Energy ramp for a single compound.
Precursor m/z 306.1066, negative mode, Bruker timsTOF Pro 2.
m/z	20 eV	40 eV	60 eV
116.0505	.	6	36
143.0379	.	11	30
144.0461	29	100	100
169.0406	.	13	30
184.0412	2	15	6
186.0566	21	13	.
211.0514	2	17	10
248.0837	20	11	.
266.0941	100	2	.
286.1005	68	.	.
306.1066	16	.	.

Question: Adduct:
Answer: [M-H]-
Question: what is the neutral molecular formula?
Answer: C15H15F2N3O2
Question: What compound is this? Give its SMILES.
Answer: O=C(c1cccc2ccc(O)nc12)N1CCNCC1C(F)F
